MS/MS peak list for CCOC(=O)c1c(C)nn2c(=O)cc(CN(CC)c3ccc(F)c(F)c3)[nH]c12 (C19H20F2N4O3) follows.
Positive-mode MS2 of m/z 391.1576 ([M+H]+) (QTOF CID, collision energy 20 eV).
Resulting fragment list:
**strong, 30-100%** 345.1172
**medium, 5-30%** 190.0617,363.1275,391.1586
**weak, 0-5%** 317.0854
Ion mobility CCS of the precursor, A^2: 191.1
